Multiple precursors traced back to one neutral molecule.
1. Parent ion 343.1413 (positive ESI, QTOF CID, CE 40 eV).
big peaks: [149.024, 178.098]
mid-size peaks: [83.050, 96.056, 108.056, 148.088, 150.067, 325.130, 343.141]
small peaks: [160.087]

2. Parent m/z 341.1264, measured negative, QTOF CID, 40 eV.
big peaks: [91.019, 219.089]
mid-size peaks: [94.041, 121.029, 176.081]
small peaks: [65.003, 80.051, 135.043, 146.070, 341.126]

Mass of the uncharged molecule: 342.1340 from 343.1413 as [M+H]+; 342.1337 from 341.1264 as [M-H]-.
- Molecular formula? C17H18N4O4
- Which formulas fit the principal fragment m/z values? from the [M-H]- precursor, 219.089 C10H11N4O2-, 176.081 C9H10N3O-, 121.029 C7H5O2-, 94.041 C4H4N3-, 91.019 C6H3O-
- Output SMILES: n1ccc(NC2COCCC2NC(=O)c2cccc3c2OCO3)nc1
